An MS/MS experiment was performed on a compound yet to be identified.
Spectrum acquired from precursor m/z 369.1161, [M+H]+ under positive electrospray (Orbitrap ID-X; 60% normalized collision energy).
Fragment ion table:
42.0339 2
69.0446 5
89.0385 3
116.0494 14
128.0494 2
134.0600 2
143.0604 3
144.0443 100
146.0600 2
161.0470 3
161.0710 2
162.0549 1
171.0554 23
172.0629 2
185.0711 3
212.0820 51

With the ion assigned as [M+H]+, the free molecule has mass 369.1161 - 1.0073 = 368.1088.
65 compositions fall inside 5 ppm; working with C19H14F2N4O2 (+0.9 ppm; RDBE 14).
Main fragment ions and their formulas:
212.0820 C12H10N3O+, loss of C7H5F2NO
171.0554 C10H7N2O+, loss of C9H8F2N2O
143.0604 C9H7N2+, loss of C10H8F2N2O2
116.0494 C8H6N+, loss of C11H9F2N3O2
Cleaved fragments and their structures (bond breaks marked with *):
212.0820 *Cn1c(-c2nnc(C)o2)cc2ccccc21
171.0554 *NC(=O)Cn1c(*)cc2ccccc21
116.0494 *c1cc2ccccc2n1*
ID: Cc1nnc(-c2cc3ccccc3n2CC(=O)Nc2ccc(F)cc2F)o1  FORMULA: C19H14F2N4O2
